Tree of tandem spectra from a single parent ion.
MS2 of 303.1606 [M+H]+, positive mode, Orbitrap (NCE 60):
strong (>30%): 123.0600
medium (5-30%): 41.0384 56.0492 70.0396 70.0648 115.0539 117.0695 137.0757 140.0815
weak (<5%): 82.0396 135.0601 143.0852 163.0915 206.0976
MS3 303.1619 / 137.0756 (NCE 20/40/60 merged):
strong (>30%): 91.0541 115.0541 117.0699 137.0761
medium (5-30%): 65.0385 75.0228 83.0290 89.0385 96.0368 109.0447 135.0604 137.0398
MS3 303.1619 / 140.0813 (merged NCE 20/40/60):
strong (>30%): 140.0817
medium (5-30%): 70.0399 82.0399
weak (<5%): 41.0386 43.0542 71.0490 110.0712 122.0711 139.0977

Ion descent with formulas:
C16H20FN4O+, minus C7H10N4O gives C9H10F+
formula	C16H19FN4O
smiles	Cc1cc(CCC(=O)N2CC(Cn3ccnn3)C2)ccc1F
